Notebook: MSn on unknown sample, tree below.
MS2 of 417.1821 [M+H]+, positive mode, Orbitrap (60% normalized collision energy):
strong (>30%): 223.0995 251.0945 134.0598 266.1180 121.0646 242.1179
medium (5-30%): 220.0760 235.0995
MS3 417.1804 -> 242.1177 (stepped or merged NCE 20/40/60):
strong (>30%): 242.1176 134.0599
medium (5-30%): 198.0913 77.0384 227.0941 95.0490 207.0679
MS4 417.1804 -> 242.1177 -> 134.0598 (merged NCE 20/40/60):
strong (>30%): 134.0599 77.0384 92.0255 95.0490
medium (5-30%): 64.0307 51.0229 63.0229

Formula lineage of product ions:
C25H25N2O4+ -(C10H9NO2)-> C15H16NO2+ -(C7H8O)-> C8H8NO+
formula	C25H24N2O4
smiles	COc1ccc(NC2=CC(c3cccc(OC)c3)N(c3ccc(OC)cc3)C2=O)cc1
